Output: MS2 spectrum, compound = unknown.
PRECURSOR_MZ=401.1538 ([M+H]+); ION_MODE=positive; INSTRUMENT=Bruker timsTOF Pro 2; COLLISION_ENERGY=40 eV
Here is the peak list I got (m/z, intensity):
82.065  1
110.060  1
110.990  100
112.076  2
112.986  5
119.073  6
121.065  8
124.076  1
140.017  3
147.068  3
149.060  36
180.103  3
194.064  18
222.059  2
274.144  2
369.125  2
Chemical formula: C21H24N2O4S. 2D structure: COC(=O)c1ccc(CN(C)C(=O)C2CCN(C(=O)c3cccs3)CC2)cc1.
